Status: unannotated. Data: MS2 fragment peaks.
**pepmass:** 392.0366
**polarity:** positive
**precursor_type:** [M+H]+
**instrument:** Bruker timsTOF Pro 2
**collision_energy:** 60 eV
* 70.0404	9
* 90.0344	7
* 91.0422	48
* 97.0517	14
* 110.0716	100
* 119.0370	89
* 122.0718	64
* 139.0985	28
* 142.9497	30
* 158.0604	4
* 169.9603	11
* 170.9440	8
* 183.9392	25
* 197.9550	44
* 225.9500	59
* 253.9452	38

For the [M+H]+ case the neutral comes to 392.0366 - 1.0073 = 391.0293 Da.
The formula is C15H14BrN5O3 (+3.4 ppm, RDBE 11).
Key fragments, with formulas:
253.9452 C9H5BrNO3+, loss of C6H10N4
225.9500 C8H5BrNO2+, loss of C7H10N4O
197.9550 C7H5BrNO+, loss of C8H10N4O2
183.9392 C6H3BrNO+, loss of C9H12N4O2
142.9497 C5H4Br+, loss of C10H11N5O3
139.0985 C6H11N4+, loss of C9H4BrNO3
122.0718 C6H8N3+, loss of C9H7BrN2O3
119.0370 C5H3N4+, loss of C10H12BrNO3
110.0716 C5H8N3+, loss of C10H7BrN2O3
The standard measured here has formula C15H14BrN5O3 and structure O=C1COc2cc(Br)cc(C(=O)NCc3nncn3C3CC3)c2N1.
